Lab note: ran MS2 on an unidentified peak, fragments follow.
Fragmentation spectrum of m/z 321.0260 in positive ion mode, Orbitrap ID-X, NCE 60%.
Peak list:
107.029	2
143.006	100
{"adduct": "[M+H]+", "formula": "C15H10ClFN2OS", "smiles": "c1ccc(-c2nnc(SCc3c(F)cccc3Cl)o2)cc1"}
